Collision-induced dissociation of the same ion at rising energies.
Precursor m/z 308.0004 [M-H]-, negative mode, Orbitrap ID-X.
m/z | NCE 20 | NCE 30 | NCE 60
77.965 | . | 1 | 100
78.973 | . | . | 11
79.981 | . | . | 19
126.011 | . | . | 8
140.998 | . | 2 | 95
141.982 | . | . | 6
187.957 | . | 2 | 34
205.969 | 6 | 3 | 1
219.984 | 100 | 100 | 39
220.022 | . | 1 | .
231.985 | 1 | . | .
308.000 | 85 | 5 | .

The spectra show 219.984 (C7H7ClNO3S-) as the strongest signal at low energy, with 77.965 (NO2S-) taking its place at high energy.
fragments	219.984 C7H7ClNO3S-; 187.957 C6H3ClNO2S-; 79.981 H2NO2S-; 78.973 HNO2S-; 77.965 NO2S-
formula	C10H12ClNO6S
smiles	c1c(Cl)ccc(S(=O)(=O)NCC(O)C(=O)O)c1OC
